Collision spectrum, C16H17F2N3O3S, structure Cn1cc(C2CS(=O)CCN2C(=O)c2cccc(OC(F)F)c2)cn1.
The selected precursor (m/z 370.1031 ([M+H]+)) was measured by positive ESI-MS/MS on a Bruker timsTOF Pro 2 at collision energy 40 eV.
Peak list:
+++, 30-100% | 171.0255
++, 5-30% | 109.0765 143.0310 214.0677
+, 0-5% | 95.0296 108.0685 166.0323 194.0275
